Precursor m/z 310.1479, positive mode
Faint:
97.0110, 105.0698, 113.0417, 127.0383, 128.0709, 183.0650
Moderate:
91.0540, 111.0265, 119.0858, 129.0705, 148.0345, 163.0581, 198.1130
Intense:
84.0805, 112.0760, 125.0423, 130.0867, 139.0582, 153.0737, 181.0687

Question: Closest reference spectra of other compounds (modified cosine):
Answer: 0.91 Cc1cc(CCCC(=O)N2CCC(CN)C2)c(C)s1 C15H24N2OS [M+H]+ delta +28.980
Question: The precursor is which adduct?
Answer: [M+H]+
Question: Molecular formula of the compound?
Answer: C16H23NO3S
Question: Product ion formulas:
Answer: 181.0687 C10H13OS+; 139.0582 C8H11S+; 125.0423 C7H9S+; 112.0760 C6H10NO+; 84.0805 C5H10N+
Question: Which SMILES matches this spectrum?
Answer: c1(CCCC(=O)N2CCCC(C(=O)O)C2)cc(C)sc1C
Question: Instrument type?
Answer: Bruker timsTOF Pro 2
Question: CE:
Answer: 40 eV
Question: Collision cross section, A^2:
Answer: 168.8
